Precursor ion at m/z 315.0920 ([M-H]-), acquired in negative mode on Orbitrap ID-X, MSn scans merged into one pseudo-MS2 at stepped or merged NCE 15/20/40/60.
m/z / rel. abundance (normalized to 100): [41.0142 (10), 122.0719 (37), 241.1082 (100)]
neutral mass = 316.0994
candidate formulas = C15H16N4O2S (-0.4 ppm), C13H18FN2O4P (+1.4 ppm), C23H12N2 (-2.4 ppm), C9H19Cl2FN6O (+3.6 ppm); 29 CHNOPSFCl formulas within 5 ppm
formula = C15H16N4O2S
name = N-(3-cyano-4,5-dimethyl-2-furyl)-2-[(4,6-dimethyl-2-pyrimidinyl)sulfanyl]acetamide
smiles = Cc1cc(C)nc(SCC(=O)Nc2oc(C)c(C)c2C#N)n1
